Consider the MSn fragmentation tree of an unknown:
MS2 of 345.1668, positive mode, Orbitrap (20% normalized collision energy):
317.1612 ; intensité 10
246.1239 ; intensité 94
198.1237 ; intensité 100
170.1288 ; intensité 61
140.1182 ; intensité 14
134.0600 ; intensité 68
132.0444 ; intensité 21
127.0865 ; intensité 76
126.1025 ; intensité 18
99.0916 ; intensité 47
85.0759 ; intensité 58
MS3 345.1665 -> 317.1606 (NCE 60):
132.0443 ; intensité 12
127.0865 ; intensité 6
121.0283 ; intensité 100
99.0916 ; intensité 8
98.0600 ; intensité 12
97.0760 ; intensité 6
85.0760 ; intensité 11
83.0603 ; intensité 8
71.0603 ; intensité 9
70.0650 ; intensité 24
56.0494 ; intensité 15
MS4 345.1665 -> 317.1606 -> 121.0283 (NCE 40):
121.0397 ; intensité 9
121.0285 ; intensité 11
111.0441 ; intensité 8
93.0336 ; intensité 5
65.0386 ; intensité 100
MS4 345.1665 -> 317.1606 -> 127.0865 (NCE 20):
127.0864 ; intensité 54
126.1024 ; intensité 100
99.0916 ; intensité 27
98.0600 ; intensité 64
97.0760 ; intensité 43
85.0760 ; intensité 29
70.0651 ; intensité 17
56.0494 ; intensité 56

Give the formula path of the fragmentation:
C16H21N6O3+ -(N2)-> C16H21N4O3+ -(C10H10N2O2)-> C6H11N2O+
1. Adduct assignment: [M+H]+
2. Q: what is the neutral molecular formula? C16H20N6O3
3. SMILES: CCNC(=O)N1CCN(C(=O)Cn2nnc3ccccc3c2=O)CC1
4. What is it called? N-ethyl-4-[2-(4-oxo-3,4-dihydro-1,2,3-benzotriazin-3-yl)acetyl]piperazine-1-carboxamide
